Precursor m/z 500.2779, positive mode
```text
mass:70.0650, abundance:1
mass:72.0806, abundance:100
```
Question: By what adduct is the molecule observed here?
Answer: [M+H]+
Question: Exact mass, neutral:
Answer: 499.2696
Question: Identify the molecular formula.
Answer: C28H33N7O2
Question: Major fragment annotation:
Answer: 72.0806 C4H10N+
Question: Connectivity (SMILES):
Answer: C=CC(=O)Nc1cc(Nc2nccc(-c3cn(C)c4ccccc34)n2)c(OC)cc1N(C)CCN(C)C
Question: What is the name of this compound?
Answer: osimertinib
Question: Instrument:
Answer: Orbitrap ID-X
Question: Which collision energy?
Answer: NCE 30
